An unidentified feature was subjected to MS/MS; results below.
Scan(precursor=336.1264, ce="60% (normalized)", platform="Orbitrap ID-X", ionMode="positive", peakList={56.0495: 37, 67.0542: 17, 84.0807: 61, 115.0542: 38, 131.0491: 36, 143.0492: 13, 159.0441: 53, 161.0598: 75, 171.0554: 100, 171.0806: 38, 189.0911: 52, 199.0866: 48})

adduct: [M+H]+
formula: C17H21NO4S
smiles: CCOc1ccc2cc(S(=O)(=O)NCC3CCCO3)ccc2c1
name: 6-ethoxy-N-(oxolan-2-ylmethyl)naphthalene-2-sulfonamide
